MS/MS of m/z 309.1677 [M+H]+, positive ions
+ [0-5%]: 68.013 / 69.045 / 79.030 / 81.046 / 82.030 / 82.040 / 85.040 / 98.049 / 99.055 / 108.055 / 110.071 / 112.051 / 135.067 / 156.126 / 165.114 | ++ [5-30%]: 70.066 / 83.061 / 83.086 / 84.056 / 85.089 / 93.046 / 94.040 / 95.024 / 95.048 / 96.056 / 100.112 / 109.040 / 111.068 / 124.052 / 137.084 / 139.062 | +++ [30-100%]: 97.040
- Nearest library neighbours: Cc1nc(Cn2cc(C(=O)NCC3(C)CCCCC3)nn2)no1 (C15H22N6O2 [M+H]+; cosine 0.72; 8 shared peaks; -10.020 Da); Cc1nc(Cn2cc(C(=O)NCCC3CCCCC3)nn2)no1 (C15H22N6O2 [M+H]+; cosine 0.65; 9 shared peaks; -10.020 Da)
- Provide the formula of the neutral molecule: C13H20N6O3
- Assigned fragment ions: 139.062 C5H7N4O+, 111.068 C4H7N4+, 97.040 C4H5N2O+, 95.048 C6H7O+, 95.024 C4H3N2O+, 94.040 C4H4N3+, 84.056 C3H6N3+, 83.086 C6H11+
- Structure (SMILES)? Cc1nc(Cn2cc(C(=O)NC(CO)C(C)(C)C)nn2)no1
- Instrument: Bruker timsTOF Pro 2
- Collision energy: 60 eV
- CCS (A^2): 177.3
